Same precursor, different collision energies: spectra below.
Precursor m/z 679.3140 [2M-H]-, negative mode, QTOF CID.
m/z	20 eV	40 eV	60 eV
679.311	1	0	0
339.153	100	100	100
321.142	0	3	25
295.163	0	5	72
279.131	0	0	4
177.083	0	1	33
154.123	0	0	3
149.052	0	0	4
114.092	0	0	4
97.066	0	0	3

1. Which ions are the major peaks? 339.153 C17H21F2N2O3-; 321.142 C17H19F2N2O2-; 295.163 C16H21F2N2O-; 177.083 C10H10FN2-
2. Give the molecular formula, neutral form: C17H22F2N2O3
3. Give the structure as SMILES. CC(C)(CC(=O)O)CC(=O)NC1CCN(c2ccc(F)cc2F)C1
